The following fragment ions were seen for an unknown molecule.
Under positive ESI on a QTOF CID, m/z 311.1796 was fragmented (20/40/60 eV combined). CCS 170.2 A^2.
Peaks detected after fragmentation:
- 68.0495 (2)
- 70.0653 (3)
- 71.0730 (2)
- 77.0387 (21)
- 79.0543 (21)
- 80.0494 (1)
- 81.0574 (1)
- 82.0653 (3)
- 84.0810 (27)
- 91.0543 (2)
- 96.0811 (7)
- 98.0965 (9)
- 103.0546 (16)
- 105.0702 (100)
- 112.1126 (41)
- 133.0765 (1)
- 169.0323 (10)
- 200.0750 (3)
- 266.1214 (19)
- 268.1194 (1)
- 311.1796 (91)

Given [M+H]+, one obtains M = 311.1796 - 1.0073 = 310.1723 Da.
Elemental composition C16H26N2O2S (+2.7 ppm, RDBE 5), picked from 25 formulas within 10 ppm.
Interpretation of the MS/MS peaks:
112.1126 C7H14N+, loss of C9H13NO2S
105.0702 C8H9+, loss of C8H18N2O2S
84.0810 C5H10N+, loss of C11H17NO2S
79.0543 C6H7+, loss of C10H20N2O2S
77.0387 C6H5+, loss of C10H22N2O2S; phenyl
The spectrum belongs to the C16H26N2O2S compound Cc1ccc(C)c(S(=O)(=O)N(C)CC2(N(C)C)CCC2)c1.
A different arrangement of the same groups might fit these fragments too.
